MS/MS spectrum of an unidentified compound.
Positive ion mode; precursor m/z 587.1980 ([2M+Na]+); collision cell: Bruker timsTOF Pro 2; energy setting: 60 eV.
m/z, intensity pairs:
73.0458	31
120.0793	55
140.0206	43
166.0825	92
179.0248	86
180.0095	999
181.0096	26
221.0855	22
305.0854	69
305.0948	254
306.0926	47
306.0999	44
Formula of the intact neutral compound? C13H18N2O3S
SMILES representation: O=C(CCc1nccs1)NC1(C(=O)O)CCCCC1
